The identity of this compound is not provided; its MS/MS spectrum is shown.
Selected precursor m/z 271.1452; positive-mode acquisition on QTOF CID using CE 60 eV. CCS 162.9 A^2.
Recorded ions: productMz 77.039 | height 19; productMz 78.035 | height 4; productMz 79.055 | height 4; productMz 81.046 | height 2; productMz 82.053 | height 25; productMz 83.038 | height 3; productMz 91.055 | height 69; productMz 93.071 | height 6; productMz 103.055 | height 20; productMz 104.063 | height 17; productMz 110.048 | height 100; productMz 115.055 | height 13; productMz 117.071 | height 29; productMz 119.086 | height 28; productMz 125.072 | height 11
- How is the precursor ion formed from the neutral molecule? [M+H]+
- Composition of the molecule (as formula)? C16H18N2O2
- Any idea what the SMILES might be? COc1cccnc1NC(=O)C(C)c1cccc(C)c1
- So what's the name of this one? N-(3-methoxypyridin-2-yl)-2-(3-methylphenyl)propanamide
